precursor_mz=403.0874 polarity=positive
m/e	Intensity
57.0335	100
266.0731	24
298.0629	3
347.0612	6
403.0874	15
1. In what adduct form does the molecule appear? [M+H]+
2. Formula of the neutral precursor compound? C20H19ClN2O3S
3. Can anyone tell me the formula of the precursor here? C20H20ClN2O3S+
4. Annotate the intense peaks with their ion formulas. 347.0612 C17H16ClN2O2S+, 266.0731 C17H13ClN+, 57.0335 C3H5O+
5. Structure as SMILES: CCC(=O)c1cc(-c2ccc(Cl)cc2)n(-c2ccc(S(N)(=O)=O)cc2)c1C
6. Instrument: Orbitrap ID-X
7. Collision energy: NCE 20%
